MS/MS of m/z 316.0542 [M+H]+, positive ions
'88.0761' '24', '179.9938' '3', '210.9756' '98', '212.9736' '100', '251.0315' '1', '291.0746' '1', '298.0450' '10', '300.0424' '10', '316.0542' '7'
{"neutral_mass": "315.0470", "formula": "C13H18BrNO3", "fragments": "298.0450 C13H17BrNO2+; 210.9756 C9H8BrO+; 88.0761 C4H10NO+", "smiles": "Cc1cc(C(=O)NC(C)(CO)CO)c(C)cc1Br", "name": "4-bromo-N-(1,3-dihydroxy-2-methylpropan-2-yl)-2,5-dimethylbenzamide", "instrument": "Bruker timsTOF Pro 2", "collision_energy": "20 eV", "ccs": "166.0"}
